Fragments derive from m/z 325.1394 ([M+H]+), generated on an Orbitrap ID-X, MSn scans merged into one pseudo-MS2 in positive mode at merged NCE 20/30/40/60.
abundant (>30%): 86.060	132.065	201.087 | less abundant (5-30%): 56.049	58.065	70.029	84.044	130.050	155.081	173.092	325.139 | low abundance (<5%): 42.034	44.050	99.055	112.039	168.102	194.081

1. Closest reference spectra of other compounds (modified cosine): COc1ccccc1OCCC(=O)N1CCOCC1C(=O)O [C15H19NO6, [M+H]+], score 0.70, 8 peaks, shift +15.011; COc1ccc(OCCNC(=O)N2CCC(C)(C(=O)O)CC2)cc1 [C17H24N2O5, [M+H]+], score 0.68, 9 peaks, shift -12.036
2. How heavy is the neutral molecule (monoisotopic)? 324.1321
3. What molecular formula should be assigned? C15H20N2O6
4. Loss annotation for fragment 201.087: C7H8O2
5. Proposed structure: COc1ccc(OCCNC(=O)N2CCOC(C(=O)O)C2)cc1
